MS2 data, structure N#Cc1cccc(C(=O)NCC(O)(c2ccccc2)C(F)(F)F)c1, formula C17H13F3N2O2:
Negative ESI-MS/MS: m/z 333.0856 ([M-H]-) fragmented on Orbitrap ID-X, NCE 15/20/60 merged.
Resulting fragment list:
{"peakList": [[263.081,100,"C16H11N2O2-"],[102.034,26,"C7H4N-"],[160.039,7,"C9H6NO2-"],[68.995,5,"CF3-"],[333.085,5],[132.044,3,"C8H6NO-"]]}
